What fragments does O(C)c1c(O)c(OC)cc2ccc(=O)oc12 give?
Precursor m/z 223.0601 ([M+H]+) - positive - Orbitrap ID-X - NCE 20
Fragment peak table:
163.0390(0.03), 190.0261(0.04), 208.0369(0.11), 223.0603(1.00)
